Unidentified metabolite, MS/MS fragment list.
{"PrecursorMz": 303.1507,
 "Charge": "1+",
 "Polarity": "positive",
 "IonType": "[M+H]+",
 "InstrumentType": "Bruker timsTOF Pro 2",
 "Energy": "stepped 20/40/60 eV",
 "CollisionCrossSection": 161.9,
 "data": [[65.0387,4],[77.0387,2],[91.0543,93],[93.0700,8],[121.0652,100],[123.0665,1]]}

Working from [M+H]+: M = 303.1507 - 1.0073 = 302.1434 Da.
Of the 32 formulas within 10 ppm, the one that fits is C17H19FN2O2 (+1.2 ppm, RDBE 9).
Taking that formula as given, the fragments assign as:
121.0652 C8H9O+, loss of C9H11FN2O
93.0700 C7H9+, loss of C10H11FN2O2
91.0543 C7H7+, loss of C10H13FN2O2; benzyl/tropylium
65.0387 C5H5+, loss of C12H15FN2O2
Proposed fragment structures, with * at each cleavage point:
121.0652 *Cc1ccccc1OC
The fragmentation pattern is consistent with COc1ccccc1CNC(=O)NCCc1ccc(F)cc1, formula C17H19FN2O2.
